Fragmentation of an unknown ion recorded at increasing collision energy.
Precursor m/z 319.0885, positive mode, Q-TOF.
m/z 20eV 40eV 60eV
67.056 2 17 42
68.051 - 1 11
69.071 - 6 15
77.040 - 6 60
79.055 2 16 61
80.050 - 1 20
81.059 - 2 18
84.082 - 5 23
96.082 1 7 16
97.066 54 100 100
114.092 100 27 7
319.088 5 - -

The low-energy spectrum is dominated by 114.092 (C6H12NO+), the high-energy spectrum by 97.066 (C6H9O+).
What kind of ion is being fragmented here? [M+H]+. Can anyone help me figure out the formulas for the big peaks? 114.092 C6H12NO+; 97.066 C6H9O+; 96.082 C6H10N+; 84.082 C5H10N+; 81.059 C5H7N+; 80.050 C5H6N+; 79.055 C6H7+; 77.040 C6H5+. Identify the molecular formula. C13H19ClN2O3S. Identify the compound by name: N-[4-(aminomethyl)oxan-4-yl]-2-chloro-6-methylbenzene-1-sulfonamide. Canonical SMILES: Cc1cccc(Cl)c1S(=O)(=O)NC1(CN)CCOCC1.
